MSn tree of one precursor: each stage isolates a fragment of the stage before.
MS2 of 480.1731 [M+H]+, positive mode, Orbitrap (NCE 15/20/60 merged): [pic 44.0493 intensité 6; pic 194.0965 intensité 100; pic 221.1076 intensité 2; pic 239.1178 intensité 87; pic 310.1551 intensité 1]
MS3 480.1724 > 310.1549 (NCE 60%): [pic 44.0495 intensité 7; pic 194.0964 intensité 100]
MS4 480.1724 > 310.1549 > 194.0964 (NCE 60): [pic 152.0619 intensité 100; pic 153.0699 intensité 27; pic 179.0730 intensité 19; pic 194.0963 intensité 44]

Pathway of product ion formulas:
C26H24F2N3O4+ -(C8H4F2O2)-> C18H20N3O2+ -(C4H8N2O2)-> C14H12N+
{"formula": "C26H23F2N3O4", "class": "Organic acids and derivatives > Carboxylic acids and derivatives > Amino acids, peptides, and analogues", "smiles": "CC(NC(=O)C(O)c1cc(F)cc(F)c1)C(=O)NC1C(=O)N(C)c2ccccc2-c2ccccc21"}
